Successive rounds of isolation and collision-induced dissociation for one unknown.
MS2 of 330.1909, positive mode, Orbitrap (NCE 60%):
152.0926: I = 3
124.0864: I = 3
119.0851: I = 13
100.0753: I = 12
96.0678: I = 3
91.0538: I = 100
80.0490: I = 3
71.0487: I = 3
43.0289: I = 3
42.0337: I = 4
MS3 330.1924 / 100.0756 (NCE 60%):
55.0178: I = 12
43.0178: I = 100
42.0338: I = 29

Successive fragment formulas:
C17H24N5O2+, minus C12H14N4O gives C5H10NO+
Question: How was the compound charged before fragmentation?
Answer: [M+H]+
Question: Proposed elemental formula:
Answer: C17H23N5O2
Question: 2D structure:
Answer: CCC(CC(=O)N1CCC(O)(c2nn[nH]n2)CC1)c1ccccc1
